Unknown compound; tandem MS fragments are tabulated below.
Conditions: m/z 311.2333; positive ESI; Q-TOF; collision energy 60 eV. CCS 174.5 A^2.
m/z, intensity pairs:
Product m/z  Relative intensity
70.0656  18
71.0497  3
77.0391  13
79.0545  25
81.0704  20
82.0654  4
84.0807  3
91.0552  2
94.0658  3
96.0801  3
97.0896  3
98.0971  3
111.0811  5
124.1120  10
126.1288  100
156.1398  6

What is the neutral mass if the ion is [M+H]+? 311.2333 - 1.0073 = 310.2260 Da.
Taking C17H30N2O3 from the 12 candidates at 10 ppm (+1.2 ppm error, RDBE 4).
Key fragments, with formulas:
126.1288 C8H16N+, loss of C9H15NO3
81.0704 C6H9+, loss of C11H22N2O3
79.0545 C6H7+, loss of C11H24N2O3
77.0391 C6H5+, loss of C11H26N2O3
70.0656 C4H8N+, loss of C13H23NO3
Fragment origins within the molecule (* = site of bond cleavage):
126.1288 *C(C)C1CCN(C)CC1
81.0704 *CCCCCC*
Identified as 1-{[1-(1-methylpiperidin-4-yl)ethyl]carbamoyl}cycloheptane-1-carboxylic acid (C17H30N2O3); SMILES: CC(NC(=O)C1(C(=O)O)CCCCCC1)C1CCN(C)CC1
